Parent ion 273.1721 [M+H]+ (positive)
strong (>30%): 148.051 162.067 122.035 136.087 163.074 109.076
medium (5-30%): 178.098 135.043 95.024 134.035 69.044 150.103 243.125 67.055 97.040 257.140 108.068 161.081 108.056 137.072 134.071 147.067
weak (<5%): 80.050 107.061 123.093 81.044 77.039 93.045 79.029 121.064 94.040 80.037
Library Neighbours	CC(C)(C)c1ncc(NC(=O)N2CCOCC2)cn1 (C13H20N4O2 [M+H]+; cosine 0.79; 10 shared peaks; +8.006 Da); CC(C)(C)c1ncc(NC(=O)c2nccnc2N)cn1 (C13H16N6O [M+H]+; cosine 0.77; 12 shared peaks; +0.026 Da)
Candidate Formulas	C12H21FN4O2 (-0.1 ppm), C14H25ClN2O (-2.6 ppm), C15H20N4O (+4.1 ppm), C14H24O5 (+9.0 ppm), C8H17FN10 (+9.8 ppm); 11 CHNOPSFCl formulas within 10 ppm
Formula	C15H20N4O
Smiles	CC(C)(C)c1ncc(NC(=O)C2(C#N)CCCC2)cn1
Instrument	Bruker timsTOF Pro 2
Collision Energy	60 eV
Ccs	175.0
